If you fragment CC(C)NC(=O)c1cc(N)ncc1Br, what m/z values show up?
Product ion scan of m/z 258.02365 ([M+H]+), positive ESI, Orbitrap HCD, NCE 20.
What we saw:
peak_mz intensity
172.97117 0.10
215.97711 0.09
258.02394 1.00
